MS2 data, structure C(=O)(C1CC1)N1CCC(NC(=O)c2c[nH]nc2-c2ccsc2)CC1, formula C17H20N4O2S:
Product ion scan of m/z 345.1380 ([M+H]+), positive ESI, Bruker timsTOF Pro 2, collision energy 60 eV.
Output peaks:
84.0809 6 C5H10N+
94.9954 4
110.0060 4
121.0108 11
122.0064 46
134.0060 8 C7H4NS+
150.0011 89
177.0121 100 C8H5N2OS+
